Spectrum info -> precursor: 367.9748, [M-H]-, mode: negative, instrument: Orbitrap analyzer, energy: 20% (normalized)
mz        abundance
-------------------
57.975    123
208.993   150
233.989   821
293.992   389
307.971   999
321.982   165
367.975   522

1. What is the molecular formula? C14H12ClN3OS3
2. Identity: N-[4-(4-chlorophenyl)-1,3-thiazol-2-yl]-2-(4,5-dihydro-1,3-thiazol-2-ylsulfanyl)acetamide
3. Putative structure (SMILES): O=C(CSC1=NCCS1)Nc1nc(-c2ccc(Cl)cc2)cs1
